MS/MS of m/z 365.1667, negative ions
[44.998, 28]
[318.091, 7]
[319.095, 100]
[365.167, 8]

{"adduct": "[M+Cl]-", "formula": "C16H30N2O3S", "smiles": "O=C(NC1CCCCC1C)C1CCN(S(=O)(=O)CCC)CC1", "name": "N-(2-methylcyclohexyl)-1-(propylsulfonyl)piperidine-4-carboxamide", "instrument": "Orbitrap ID-X", "collision_energy": "15% (normalized)"}
